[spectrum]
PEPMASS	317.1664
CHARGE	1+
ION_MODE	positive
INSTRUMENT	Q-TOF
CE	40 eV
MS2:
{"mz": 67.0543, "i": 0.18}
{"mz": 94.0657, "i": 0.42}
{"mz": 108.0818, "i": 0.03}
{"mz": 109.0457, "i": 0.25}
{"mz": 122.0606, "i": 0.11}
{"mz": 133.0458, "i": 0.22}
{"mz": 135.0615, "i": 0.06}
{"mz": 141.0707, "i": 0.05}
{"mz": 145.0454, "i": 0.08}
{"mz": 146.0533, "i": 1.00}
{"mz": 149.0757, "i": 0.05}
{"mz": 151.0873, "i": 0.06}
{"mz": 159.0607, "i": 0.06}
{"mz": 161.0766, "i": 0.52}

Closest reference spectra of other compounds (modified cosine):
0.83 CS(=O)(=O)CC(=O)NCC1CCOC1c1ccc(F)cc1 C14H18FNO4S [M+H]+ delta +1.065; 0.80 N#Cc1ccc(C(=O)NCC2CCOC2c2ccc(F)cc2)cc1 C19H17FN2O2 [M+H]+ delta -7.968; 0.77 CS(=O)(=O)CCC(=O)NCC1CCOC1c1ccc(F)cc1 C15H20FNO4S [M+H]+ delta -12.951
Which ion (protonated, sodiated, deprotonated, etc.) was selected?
[M+H]+
So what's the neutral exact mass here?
316.1587
Formula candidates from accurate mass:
C19H25O2P (-0.3 ppm), C18H21FN2O2 (+1.3 ppm), C16H26FO3P (-3.9 ppm), C10H20N8O4 (-5.1 ppm); 34 CHNOPSFCl formulas within 10 ppm
Provide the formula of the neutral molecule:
C18H21FN2O2
Suggested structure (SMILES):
N#CC1(C(=O)NCC2CCOC2c2ccc(F)cc2)CCCC1
Known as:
1-cyano-N-{[(2R,3S)-2-(4-fluorophenyl)oxolan-3-yl]methyl}cyclopentane-1-carboxamide
